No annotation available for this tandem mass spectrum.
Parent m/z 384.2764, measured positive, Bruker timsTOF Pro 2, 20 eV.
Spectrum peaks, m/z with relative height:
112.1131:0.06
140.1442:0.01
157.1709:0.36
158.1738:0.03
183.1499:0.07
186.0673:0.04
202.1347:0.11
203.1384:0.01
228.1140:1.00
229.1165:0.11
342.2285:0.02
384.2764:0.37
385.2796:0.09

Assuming [M+H]+, what neutral mass results? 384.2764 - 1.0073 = 383.2691 Da.
19 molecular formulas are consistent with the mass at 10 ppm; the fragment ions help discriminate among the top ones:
C14H35ClFN9 +0.8 ppm, 82%
C22H33N5O +1.6 ppm, 87%
C14H37N7O3S +3.3 ppm, 76%
C17H33F4N5 +5.0 ppm, 82%
On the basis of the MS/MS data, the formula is C22H33N5O (+1.6 ppm; 9 rings and double bonds).
Explaining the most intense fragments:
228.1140 C13H14N3O+, loss of C9H20N2
202.1347 C12H16N3+, loss of C10H18N2O
183.1499 C10H19N2O+, loss of C12H15N3
157.1709 C9H21N2+, loss of C13H13N3O
112.1131 C7H14N+, loss of C15H20N4O
Fragment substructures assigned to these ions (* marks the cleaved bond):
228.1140 *C(=O)Nc1cc(-c2ccccc2)nn1C(C)C
202.1347 *Nc1cc(-c2ccccc2)nn1C(C)C
183.1499 *C(=O)NC1CCC(CN(C)C)CC1
157.1709 *NC1CCC(CN(C)C)CC1
Top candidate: 1-{4-[(dimethylamino)methyl]cyclohexyl}-3-[3-phenyl-1-(propan-2-yl)-1H-pyrazol-5-yl]urea, C22H33N5O, SMILES CC(C)n1nc(-c2ccccc2)cc1NC(=O)NC1CCC(CN(C)C)CC1
